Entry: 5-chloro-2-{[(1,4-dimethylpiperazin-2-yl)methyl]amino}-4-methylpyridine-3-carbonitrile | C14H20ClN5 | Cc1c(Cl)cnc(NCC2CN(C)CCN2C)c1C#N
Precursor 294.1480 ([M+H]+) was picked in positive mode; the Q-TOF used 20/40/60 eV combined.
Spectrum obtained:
294.149;100 "C14H21ClN5+"
206.048;14 "C10H9ClN3+"
127.124;38 "C7H15N2+"
112.100;6 "C6H12N2+"
84.081;23 "C5H10N+"
82.065;14 "C5H8N+"
70.065;12 "C4H8N+"
CCS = 169.7
